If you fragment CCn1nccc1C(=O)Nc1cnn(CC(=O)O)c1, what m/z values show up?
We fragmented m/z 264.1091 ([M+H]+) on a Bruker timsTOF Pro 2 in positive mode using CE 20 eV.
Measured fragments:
m/z = 95.024 relInt = 24
m/z = 96.056 relInt = 6
m/z = 97.077 relInt = 6
m/z = 123.055 relInt = 7
m/z = 142.062 relInt = 32
m/z = 190.073 relInt = 13
m/z = 218.067 relInt = 9
m/z = 218.104 relInt = 39
m/z = 236.078 relInt = 30
m/z = 264.110 relInt = 100
CCS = 156.0
